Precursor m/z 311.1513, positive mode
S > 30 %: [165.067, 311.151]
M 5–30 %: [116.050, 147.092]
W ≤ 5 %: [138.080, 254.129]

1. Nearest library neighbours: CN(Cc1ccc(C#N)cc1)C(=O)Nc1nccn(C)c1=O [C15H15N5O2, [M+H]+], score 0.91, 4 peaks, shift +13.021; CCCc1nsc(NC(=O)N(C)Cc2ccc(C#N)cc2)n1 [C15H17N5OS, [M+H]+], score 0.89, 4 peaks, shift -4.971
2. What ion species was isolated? [M+H]+
3. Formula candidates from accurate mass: C15H23N2O3P (-2.0 ppm), C17H18N4O2 (+3.4 ppm), C12H16F2N8 (-8.3 ppm), C22H18N2 (-9.6 ppm), C10H23FN6S2 (+9.9 ppm); 32 CHNOPSFCl formulas within 10 ppm
4. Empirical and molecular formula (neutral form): C17H18N4O2
5. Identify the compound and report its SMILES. c1cc(CN(C)C(=O)Nc2nc(C)ccc2OC)ccc1C#N
6. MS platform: Bruker timsTOF Pro 2
7. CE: 20 eV
8. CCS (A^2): 175.6
